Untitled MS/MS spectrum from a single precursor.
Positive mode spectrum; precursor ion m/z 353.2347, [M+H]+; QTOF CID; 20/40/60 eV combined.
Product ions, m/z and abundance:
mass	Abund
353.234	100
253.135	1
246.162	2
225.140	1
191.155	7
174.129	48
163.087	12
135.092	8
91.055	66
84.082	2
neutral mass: 352.2263
precursor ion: C21H29N4O+
fragments: 174.129 C12H16N+; 163.087 C9H11N2O+; 91.055 C7H7+
diagnostic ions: 91.055 = benzyl/tropylium
formula: C21H28N4O
rdbe: 10
groups: amide; tertiary amine; benzene ring; piperidine; pyrazole
smiles: O=C(Cc1n[nH]c2c1CCCC2)NC1CCCN(Cc2ccccc2)C1
name: N-(1-benzylpiperidin-3-yl)-2-(4,5,6,7-tetrahydro-1H-indazol-3-yl)acetamide
